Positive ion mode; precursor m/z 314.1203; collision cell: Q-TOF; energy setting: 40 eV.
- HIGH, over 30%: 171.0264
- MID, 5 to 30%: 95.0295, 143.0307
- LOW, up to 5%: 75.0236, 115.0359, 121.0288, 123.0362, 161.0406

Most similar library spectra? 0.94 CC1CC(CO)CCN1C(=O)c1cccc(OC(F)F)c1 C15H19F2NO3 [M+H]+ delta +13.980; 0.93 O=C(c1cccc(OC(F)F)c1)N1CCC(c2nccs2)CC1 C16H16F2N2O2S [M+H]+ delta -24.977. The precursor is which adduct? [M+H]+. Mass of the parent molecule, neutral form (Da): 313.1126. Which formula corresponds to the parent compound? C15H17F2NO4. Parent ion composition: C15H18F2NO4+. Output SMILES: COC(=O)C1CCN(C(=O)c2cccc(OC(F)F)c2)CC1. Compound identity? methyl 1-[3-(difluoromethoxy)benzoyl]piperidine-4-carboxylate.
